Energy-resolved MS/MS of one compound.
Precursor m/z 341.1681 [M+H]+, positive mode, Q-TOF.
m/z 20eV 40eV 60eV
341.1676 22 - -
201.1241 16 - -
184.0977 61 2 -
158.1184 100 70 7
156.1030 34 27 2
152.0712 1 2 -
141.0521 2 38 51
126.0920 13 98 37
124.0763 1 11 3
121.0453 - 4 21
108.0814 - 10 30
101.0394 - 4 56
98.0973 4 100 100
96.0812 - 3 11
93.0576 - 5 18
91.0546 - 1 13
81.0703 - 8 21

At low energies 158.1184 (C8H16NO2+) dominates the spectrum; 98.0973 (C6H12N+) does so at high energies.
{"fragments": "201.1241 C9H17N2O3+; 184.0977 C9H14NO3+; 158.1184 C8H16NO2+; 156.1030 C8H14NO2+; 141.0521 C8H7F2+; 126.0920 C7H12NO+; 121.0453 C8H6F+; 98.0973 C6H12N+", "formula": "C17H22F2N2O3", "smiles": "COC(=O)C1CCN(C(=O)NC(C)c2cccc(F)c2F)CC1C"}
